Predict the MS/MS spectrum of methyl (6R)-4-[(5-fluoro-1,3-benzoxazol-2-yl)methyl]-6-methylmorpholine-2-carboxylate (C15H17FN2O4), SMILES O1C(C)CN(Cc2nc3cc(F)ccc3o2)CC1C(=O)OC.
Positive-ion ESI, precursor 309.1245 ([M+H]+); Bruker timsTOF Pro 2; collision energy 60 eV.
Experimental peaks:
peak_mz | height | Ion
:--- | :--- | :---
70.0655 | 20 | C4H8N+
80.0502 | 10 | 
82.0291 | 13 | C4H4NO+
82.0657 | 25 | C5H8N+
84.0446 | 28 | C4H6NO+
84.0814 | 72 | C5H10N+
86.0604 | 32 | C4H8NO+
87.0449 | 26 | C4H7O2+
94.0662 | 12 | 
95.0299 | 14 | 
96.0814 | 11 | C6H10N+
98.0606 | 44 | C5H8NO+
100.0761 | 10 | C5H10NO+
112.0759 | 100 | C6H10NO+
113.0837 | 34 | C6H11NO+
114.0555 | 11 | C5H8NO2+
122.0406 | 21 | C7H5FN+
144.1020 | 11 | C7H14NO2+
150.0352 | 22 | C8H5FNO+
172.0971 | 45 | C8H14NO3+
CCS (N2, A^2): 171.2
